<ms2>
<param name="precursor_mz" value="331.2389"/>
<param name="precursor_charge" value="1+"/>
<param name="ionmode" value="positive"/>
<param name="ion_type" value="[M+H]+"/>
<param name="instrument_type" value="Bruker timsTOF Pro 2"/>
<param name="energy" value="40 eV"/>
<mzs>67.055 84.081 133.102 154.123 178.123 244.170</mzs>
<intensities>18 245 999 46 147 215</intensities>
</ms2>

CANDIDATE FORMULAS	C18H35O3P (-2.3 ppm), C20H30N2O2 (+2.7 ppm), C15H30F4N2O (+6.7 ppm), C15H28F2N6 (-8.3 ppm); 13 CHNOPSFCl formulas within 10 ppm
FORMULA	C20H30N2O2
FRAGMENTS	244.170 C16H22NO+; 178.123 C11H16NO+; 154.123 C9H16NO+; 133.102 C10H13+; 84.081 C5H10N+
SMILES	Cc1cc(C)c(CC(=O)NC2CCCC2N2CCC(O)C2)c(C)c1
